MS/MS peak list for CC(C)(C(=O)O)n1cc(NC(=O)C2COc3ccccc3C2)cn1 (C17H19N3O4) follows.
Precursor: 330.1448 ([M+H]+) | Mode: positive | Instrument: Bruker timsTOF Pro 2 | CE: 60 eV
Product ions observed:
77.039:15  79.055:16  82.040:5  84.056:8  91.055:3  96.056:6  97.077:3  103.055:16  105.071:100  107.051:12  110.036:3  115.055:4  120.056:2  131.050:2  133.066:33  138.067:4
